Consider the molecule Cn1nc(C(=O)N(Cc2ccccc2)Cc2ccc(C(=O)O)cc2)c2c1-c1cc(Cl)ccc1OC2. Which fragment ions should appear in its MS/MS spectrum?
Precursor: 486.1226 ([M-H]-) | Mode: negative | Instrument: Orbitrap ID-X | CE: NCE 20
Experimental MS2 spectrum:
54.012 (0.02) 309.079 (0.02) 351.076 (0.02) 352.084 (0.69) 442.132 (0.07) 486.121 (1.00)
